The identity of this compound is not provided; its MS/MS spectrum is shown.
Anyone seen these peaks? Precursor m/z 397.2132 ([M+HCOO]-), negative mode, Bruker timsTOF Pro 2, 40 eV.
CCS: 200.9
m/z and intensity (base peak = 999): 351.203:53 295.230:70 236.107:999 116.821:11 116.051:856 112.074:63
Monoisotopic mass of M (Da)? 352.2151. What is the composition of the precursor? C23H29N2O4-. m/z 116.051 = C8H6N-. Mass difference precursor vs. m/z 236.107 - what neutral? C7H15NO3. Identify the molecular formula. C22H28N2O2. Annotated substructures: alcohol, urea, benzene ring, piperidine. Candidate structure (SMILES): Cc1cccc(C(NC(=O)N2CCCC(CO)C2)c2cccc(C)c2)c1.
